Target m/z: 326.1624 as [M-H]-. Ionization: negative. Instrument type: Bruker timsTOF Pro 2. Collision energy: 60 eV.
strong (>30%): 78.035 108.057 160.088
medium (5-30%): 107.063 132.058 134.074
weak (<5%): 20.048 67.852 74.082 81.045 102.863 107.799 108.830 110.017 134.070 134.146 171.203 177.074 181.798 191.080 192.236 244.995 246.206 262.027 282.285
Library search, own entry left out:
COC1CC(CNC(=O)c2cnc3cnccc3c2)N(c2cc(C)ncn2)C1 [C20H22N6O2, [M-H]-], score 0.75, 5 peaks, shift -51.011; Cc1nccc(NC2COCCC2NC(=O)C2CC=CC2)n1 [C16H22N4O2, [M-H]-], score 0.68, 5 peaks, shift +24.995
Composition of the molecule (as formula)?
C17H21N5O2
Give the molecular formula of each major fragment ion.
160.088 C9H10N3-; 134.074 C7H8N3-; 132.058 C7H6N3-; 108.057 C5H6N3-; 78.035 C5H4N-
In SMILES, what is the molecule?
COC1CC(CNC(=O)c2cccnc2)N(c2cc(C)ncn2)C1
